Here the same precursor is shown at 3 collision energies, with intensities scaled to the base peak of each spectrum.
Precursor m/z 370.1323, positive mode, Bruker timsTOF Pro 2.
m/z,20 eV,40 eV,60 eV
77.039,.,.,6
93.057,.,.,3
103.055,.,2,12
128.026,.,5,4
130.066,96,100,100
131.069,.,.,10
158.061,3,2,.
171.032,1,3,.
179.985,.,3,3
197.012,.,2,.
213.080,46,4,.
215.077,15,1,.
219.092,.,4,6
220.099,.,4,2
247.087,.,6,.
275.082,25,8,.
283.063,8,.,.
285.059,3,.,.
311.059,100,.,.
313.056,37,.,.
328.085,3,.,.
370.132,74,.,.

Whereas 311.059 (C17H12ClN2O2+) is the most intense fragment under gentle conditions, 130.066 (C9H8N+) prevails under harsh ones.
Adduct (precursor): [M+H]+
Give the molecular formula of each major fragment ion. 311.059 C17H12ClN2O2+, 275.082 C17H11N2O2+, 213.080 C10H14ClN2O+, 130.066 C9H8N+
Determine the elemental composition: C20H20ClN3O2
Which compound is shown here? 4-chloro-3-[2-(1H-indol-3-yl)acetamido]-N-(propan-2-yl)benzamide
Structure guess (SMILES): CC(C)NC(=O)c1ccc(Cl)c(NC(=O)Cc2c[nH]c3ccccc23)c1
